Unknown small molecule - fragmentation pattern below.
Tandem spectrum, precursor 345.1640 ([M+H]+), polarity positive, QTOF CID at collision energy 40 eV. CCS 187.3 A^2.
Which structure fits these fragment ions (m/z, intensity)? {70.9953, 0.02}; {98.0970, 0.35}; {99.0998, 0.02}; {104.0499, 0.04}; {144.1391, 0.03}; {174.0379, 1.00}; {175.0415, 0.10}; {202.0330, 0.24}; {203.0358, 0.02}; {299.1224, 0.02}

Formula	C19H24N2O2S
Smiles	O(CC)C1CCN(C(=O)Cc2csc(-c3ccccc3)n2)CC1C
